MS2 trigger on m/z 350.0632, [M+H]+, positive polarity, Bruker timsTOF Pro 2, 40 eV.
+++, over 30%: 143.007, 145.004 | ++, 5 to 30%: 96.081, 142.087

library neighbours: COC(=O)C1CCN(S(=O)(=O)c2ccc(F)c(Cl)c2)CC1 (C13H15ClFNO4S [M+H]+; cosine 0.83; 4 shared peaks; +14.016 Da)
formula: C14H17ClFNO4S
groups: carboxylic acid, sulfonamide, benzene ring, piperidine, aryl fluoride, aryl chloride
name: 1-[(2-chloro-6-fluorophenyl)methanesulfonyl]-3-methylpiperidine-4-carboxylic acid
smiles: CC1CN(S(=O)(=O)Cc2c(F)cccc2Cl)CCC1C(=O)O
